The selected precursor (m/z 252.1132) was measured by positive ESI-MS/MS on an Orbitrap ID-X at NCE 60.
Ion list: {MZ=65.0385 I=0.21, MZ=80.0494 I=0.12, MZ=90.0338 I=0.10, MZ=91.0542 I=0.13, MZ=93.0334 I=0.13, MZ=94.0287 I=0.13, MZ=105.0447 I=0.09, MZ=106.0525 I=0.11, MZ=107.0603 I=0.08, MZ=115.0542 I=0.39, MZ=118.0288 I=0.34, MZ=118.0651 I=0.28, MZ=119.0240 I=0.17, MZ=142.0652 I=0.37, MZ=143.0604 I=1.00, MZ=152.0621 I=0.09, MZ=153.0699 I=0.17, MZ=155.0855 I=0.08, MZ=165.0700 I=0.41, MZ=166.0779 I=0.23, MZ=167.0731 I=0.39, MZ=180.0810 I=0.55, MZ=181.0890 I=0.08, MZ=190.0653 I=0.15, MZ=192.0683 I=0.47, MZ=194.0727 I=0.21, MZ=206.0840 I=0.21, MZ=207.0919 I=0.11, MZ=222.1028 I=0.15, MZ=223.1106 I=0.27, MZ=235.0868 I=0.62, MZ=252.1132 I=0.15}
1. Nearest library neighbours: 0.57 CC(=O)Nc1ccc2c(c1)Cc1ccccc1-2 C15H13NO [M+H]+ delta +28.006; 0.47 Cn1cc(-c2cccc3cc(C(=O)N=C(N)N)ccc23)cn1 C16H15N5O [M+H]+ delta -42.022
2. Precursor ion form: [M+H]+
3. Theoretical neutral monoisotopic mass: 251.1059
4. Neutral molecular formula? C15H13N3O
5. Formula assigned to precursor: C15H14N3O+
6. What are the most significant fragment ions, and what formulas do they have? 235.0868 C15H11N2O+; 223.1106 C14H13N3+; 192.0683 C13H8N2+
7. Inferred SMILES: Nc1nc(-c2ccc(C)cc2)cc(-c2ccco2)n1
